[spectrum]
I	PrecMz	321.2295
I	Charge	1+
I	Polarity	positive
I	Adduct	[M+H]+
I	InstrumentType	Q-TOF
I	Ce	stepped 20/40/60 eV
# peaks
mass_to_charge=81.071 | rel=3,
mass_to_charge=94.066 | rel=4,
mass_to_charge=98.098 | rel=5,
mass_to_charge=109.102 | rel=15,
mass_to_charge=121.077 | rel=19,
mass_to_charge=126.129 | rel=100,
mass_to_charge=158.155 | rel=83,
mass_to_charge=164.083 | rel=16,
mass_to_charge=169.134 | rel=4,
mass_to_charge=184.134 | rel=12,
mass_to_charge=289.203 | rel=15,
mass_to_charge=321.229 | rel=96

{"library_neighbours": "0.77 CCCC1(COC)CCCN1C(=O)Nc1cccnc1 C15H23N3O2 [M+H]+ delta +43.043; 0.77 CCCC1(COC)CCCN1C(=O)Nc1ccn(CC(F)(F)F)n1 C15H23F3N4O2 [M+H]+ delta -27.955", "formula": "C17H28N4O2", "precursor_ion": "C17H29N4O2+", "smiles": "C1CCN(C(=O)NC2CCc3[nH]ncc3C2)C1(CCC)COC"}
